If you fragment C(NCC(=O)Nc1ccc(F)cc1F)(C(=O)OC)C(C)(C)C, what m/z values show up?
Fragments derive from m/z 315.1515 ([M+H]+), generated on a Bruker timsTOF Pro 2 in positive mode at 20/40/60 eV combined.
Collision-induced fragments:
# abundant (over 30%)
255.131 [C13H17F2N2O+], 98.097 [C6H12N+]
# less abundant (5 to 30%)
315.152 [C15H21F2N2O3+], 187.068 [C8H9F2N2O+], 158.118 [C8H16NO2+], 130.123 [C7H16NO+], 69.070 [C5H9+]
# low abundance (up to 5%)
130.047 [C6H6F2N+]
Collision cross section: 173.6
